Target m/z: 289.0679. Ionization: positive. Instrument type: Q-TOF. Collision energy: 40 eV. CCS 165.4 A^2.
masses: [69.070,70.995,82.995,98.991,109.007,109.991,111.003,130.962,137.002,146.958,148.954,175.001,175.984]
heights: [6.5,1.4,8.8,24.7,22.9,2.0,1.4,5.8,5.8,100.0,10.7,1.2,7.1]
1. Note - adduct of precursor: [M+H]+
2. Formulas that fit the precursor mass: C11H16N2O3S2 (+1.4 ppm), C14H7F3N4 (-5.8 ppm), C11H8F4N4O (-9.7 ppm), C9H15F3N2OS2 (+9.8 ppm); 55 CHNOPSFCl formulas within 10 ppm
3. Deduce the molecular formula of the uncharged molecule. C11H16N2O3S2
4. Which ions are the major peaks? 175.984 C5H6NO2S2+; 146.958 C4H3O2S2+; 130.962 C4H3OS2+; 82.995 C4H3S+; 69.070 C5H9+
5. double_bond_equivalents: 5
6. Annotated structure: O=C(CNS(=O)(=O)c1cccs1)NC1CCCC1
7. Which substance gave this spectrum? N-cyclopentyl-2-(thiophene-2-sulfonamido)acetamide
